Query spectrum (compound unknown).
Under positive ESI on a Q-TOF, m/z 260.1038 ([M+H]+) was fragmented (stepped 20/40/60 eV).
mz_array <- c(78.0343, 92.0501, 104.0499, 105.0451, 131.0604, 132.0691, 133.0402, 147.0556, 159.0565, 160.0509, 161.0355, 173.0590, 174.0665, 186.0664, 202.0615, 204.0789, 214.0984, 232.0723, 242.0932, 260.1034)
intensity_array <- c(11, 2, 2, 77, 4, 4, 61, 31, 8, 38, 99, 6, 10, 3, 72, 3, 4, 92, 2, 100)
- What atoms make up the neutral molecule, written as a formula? C13H13N3O3
- SMILES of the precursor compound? O=C(c1ccc2[nH]c(=O)[nH]c2c1)N1CCC12COC2
- Common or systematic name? 5-{6-oxa-1-azaspiro[3.3]heptane-1-carbonyl}-2,3-dihydro-1H-1,3-benzodiazol-2-one
